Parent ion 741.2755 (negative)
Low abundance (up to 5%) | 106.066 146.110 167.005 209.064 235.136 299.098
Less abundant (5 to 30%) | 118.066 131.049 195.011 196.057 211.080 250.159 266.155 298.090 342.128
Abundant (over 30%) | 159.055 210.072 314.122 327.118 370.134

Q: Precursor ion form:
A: [2M-H]-
Q: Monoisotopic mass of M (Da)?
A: 371.1416
Q: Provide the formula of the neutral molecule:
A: C18H21N5O2S
Q: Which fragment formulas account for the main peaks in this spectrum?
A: 370.134 C18H20N5O2S-, 211.080 C11H15O2S-
Q: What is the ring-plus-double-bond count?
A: 11
Q: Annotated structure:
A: c1(C)c(C)c(C)c(C)c(C)c1S(=O)(=O)Nc1cccc(-c2nnn[nH]2)c1
Q: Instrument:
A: Bruker timsTOF Pro 2
Q: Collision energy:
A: 60 eV
Q: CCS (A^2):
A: 249.0
